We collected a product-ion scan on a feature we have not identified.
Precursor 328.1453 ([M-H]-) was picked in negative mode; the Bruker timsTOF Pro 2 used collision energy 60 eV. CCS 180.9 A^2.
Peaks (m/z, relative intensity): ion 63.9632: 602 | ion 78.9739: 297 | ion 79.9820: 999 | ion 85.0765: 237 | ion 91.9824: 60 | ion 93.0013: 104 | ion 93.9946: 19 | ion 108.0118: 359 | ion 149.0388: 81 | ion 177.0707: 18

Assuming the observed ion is [M-H]-, M is 328.1453 + 1.0073 = 329.1526 Da.
41 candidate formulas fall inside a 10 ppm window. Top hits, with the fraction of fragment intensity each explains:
C13H23N5O3S +1.3 ppm, 100%
C10H24FN5O4S -2.2 ppm, 100%
C10H27N5O3S2 -9.0 ppm, 99%
Candidate C13H23N5O3S preferred (+1.3 ppm, RDBE 5); candidates such as C10H24FN5O4S achieve the same coverage only with more heteroatom kinds.
Product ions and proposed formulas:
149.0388 C4H9N2O2S-, loss of C9H13N3O
108.0118 C2H6NO2S-, loss of C11H16N4O
93.0013 C2H5O2S-, loss of C11H17N5O
85.0765 C4H9N2-, loss of C9H13N3O3S
79.9820 H2NO2S-, loss of C13H20N4O
78.9739 HNO2S-, loss of C13H21N4O
63.9632 O2S-, loss of C13H22N5O
Possible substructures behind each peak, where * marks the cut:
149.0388 *N1CCN(S(*)(=O)=O)CC1
108.0118 *N(*)S(=O)(=O)CC
93.0013 *S(=O)(=O)CC
85.0765 *N1CCN(*)CC1
We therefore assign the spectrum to C1CN(S(=O)(=O)CC)CCN1C(=O)Nc1cn(C)nc1CC, a compound of formula C13H23N5O3S.
